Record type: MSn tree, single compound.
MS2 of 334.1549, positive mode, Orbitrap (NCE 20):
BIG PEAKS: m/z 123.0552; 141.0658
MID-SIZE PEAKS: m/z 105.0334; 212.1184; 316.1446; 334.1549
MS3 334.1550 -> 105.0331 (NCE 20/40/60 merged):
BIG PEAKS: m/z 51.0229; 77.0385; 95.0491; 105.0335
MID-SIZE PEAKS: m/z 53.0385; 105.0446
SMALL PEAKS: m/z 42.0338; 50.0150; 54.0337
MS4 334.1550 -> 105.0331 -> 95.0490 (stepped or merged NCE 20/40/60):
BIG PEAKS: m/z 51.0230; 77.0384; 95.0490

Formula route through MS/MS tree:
C20H20N3O2+ -(C13H15N3O)-> C7H5O+
1. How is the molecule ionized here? [M+H]+
2. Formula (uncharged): C20H19N3O2
3. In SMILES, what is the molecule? Cc1ccc(NC(=O)c2cc(C)n(C)n2)c(C(=O)c2ccccc2)c1
